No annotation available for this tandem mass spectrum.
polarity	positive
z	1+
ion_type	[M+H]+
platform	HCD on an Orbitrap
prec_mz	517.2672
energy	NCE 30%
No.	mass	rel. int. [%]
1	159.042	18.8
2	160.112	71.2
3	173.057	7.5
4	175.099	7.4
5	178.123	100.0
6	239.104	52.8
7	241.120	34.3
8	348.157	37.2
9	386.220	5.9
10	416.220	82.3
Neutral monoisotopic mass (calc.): 516.2600
Precursor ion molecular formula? C29H36F3N2O3+
Peak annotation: 416.220 C25H29F3NO+; 348.157 C20H21F3NO+; 239.104 C14H14F3+; 178.123 C11H16NO+; 160.112 C11H14N+
What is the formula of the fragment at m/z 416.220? C25H29F3NO+
Precursor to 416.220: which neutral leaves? C4H7NO2
Which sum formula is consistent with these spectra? C29H35F3N2O3
Index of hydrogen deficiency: 12
What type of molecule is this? Benzenoids > Benzene and substituted derivatives > Trifluoromethylbenzenes
Can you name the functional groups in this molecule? carboxylic acid; tertiary amine; benzene ring; trifluoromethyl
Which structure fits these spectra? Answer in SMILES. CCc1cc(C(C)=NOCc2ccc(C3CCCCC3)c(C(F)(F)F)c2)ccc1CN1CC(C(=O)O)C1
What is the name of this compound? Siponimod
